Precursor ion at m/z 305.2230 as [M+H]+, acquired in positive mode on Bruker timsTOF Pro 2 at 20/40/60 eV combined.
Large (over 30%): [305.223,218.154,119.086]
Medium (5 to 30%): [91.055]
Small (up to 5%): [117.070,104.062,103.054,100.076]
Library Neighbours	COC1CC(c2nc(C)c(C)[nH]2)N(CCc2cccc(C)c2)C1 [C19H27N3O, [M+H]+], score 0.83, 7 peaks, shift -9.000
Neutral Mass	304.2151
Formula	C18H28N2O2
Smiles	C1COCCN1CCC(C)NC(=O)Cc1ccc(CC)cc1
